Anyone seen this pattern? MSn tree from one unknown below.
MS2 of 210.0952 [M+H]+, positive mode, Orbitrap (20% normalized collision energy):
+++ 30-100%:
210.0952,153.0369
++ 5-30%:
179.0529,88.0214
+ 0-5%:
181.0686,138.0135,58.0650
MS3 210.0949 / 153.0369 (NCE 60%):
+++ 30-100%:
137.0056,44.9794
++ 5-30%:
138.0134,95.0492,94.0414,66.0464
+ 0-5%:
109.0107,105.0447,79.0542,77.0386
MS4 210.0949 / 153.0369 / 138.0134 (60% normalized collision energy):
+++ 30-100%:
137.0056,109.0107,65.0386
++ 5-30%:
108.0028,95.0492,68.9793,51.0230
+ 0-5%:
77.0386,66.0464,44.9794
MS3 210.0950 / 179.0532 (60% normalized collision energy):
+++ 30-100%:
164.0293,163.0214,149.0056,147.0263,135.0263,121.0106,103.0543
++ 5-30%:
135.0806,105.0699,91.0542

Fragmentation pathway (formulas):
C11H16NOS+, minus C3H7N gives C8H9OS+, minus CH3 gives C7H6OS+
C11H16NOS+, minus CH5N gives C10H11OS+
1. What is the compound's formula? C11H15NOS
2. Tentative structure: c1cc2c(cc1OC)CN(C)CCS2
